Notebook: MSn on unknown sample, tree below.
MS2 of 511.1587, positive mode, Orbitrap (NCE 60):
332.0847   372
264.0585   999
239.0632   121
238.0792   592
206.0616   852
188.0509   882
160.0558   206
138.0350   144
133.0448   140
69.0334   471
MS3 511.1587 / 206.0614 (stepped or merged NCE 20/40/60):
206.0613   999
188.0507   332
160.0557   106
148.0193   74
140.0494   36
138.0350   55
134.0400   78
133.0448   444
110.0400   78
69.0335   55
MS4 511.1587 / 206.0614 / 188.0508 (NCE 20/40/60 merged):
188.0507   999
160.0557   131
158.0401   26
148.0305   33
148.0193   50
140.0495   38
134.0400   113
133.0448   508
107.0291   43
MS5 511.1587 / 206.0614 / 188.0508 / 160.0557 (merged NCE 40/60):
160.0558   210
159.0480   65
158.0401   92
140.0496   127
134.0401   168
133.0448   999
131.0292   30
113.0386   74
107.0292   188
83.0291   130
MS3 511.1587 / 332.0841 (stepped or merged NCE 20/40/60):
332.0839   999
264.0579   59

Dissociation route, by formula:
C26H22F3N4O4+, minus C15H13F2N3O2 gives C11H9FNO2+, minus H2O gives C11H7FNO+, minus CO gives C10H7FN+
C26H22F3N4O4+, minus C10H10FNO gives C16H12F2N3O3+
State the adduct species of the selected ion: [M+H]+. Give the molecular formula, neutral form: C26H21F3N4O4. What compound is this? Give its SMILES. O=C(Nc1cc(Oc2cc(F)c(NC(=O)C3(C(=O)Nc4ccc(F)cc4)CC3)cc2F)ccn1)C1CC1. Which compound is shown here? Altiratinib.
